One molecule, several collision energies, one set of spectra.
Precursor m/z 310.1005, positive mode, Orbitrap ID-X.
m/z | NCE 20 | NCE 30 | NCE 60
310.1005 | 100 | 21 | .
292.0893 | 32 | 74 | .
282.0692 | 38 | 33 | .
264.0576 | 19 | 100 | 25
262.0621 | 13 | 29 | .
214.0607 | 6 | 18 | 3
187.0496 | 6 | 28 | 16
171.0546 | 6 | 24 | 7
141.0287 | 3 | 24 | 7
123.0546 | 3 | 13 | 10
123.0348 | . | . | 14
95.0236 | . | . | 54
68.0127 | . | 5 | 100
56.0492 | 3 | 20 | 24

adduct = [M+H]+
formula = C14H13F2N3O3
smiles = CCOc1cc(C(=O)Nc2cccc(OC(F)F)c2)ncn1
